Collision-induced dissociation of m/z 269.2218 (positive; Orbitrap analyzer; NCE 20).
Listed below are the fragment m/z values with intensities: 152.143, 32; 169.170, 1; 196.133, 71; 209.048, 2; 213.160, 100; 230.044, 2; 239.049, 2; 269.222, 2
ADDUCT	[M+H]+
FORMULA	C15H28N2O2
SMILES	CC(C)(C)OC(=O)N1CCC2(CCCCC2N)CC1
